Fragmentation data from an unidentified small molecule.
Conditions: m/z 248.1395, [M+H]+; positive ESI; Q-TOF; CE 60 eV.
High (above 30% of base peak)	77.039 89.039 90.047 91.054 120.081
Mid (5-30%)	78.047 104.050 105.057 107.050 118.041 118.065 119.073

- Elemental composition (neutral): C13H17N3O2
- Enter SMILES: C=CCNC(=O)NCc1ccc(C(=O)NC)cc1
